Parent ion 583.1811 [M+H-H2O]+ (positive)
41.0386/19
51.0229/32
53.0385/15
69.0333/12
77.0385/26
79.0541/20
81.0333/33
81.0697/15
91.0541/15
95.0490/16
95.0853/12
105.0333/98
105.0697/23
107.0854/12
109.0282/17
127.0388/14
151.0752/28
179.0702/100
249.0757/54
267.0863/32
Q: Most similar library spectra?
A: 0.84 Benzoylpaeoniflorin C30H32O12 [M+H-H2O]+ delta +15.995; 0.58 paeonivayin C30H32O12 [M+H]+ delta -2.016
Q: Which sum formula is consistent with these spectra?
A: C30H32O13
Q: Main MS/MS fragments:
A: 267.0863 C13H15O6+; 249.0757 C13H13O5+; 179.0702 C10H11O3+; 151.0752 C9H11O2+; 105.0333 C7H5O+; 81.0333 C5H5O+; 77.0385 C6H5+; 51.0229 C4H3+
Q: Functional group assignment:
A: ester; phenol; alcohol; glycoside; benzene ring
Q: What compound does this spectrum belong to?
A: Benzoyloxypaeoniflorin
Q: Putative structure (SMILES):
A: CC12CC3(O)OC(O1)C1(COC(=O)c4ccc(O)cc4)C3CC21OC1OC(COC(=O)c2ccccc2)C(O)C(O)C1O
Q: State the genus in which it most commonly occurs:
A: Paeonia
Q: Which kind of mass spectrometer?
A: Orbitrap ID-X, MSn scans merged into one pseudo-MS2
Q: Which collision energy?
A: stepped or merged NCE 15/20/40/60
